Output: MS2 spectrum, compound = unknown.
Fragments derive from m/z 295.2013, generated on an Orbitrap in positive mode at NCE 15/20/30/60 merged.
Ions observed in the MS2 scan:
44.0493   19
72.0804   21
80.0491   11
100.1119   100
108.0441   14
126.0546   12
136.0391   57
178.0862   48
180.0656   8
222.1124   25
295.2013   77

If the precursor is [M+H]+, then M = 295.2013 - 1.0073 = 294.1940 Da.
A 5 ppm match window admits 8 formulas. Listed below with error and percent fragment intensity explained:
C16H26N2O3 -1.1 ppm, 100%
C11H27ClN6O +1.8 ppm, 60%
C9H26N8OS -3.4 ppm, 70%
Only C16H26N2O3 explains m/z 136.0391, assigning it to C7H6NO2+; C9H26N8OS does not.
Scoring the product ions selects C16H26N2O3 (mass error -1.1 ppm, RDBE 5).
Peak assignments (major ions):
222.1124 C12H16NO3+, loss of diethylamine (C4H11N)
178.0862 C10H12NO2+, loss of C6H15NO
136.0391 C7H6NO2+, loss of C9H21NO
126.0546 C6H8NO2+, loss of C10H19NO
108.0441 C6H6NO+, loss of C10H21NO2
100.1119 C6H14N+, loss of C10H13NO3
80.0491 C5H6N+, loss of C11H21NO3
72.0804 C4H10N+, loss of C12H17NO3
44.0493 C2H6N+, loss of C14H21NO3
Which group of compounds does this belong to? Benzene and substituted derivatives / Benzoic acids and derivatives
Hit: proparacaine, C16H26N2O3, C(CN(CC)CC)OC(=O)c1ccc(OCCC)c(N)c1
